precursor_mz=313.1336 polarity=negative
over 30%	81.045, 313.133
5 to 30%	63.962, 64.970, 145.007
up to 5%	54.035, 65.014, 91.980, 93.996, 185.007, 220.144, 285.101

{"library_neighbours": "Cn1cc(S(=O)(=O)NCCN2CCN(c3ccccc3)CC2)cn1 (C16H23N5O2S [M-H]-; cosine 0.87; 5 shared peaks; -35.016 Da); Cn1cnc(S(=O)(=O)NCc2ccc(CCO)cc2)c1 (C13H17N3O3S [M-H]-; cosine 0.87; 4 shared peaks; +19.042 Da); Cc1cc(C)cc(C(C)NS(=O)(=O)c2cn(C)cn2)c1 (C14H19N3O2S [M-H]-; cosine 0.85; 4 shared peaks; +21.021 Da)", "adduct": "[M-H]-", "formula": "C13H22N4O3S", "fragments": "145.007 C4H5N2O2S-; 81.045 C4H5N2-; 64.970 HO2S-; 63.962 O2S-", "rdbe": "5", "smiles": "Cn1cc(S(=O)(=O)NCC2(N3CCOCC3)CCC2)cn1", "instrument": "Orbitrap ID-X, MSn scans merged into one pseudo-MS2", "collision_energy": "merged NCE 20/40/45/60"}
